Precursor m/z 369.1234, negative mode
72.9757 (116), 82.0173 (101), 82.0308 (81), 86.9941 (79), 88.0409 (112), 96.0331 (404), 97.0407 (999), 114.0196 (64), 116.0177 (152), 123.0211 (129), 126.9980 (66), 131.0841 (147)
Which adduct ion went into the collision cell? [M-H]-
Anyone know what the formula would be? C15H22N4O5S
Which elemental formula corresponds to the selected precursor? C15H21N4O5S-
Which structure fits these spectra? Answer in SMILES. COCC(=O)N1CCN(C(=O)CSCC(=O)Nc2cc(C)on2)CC1
Which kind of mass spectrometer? Bruker timsTOF Pro 2
Which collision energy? 60 eV
CCS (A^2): 184.1
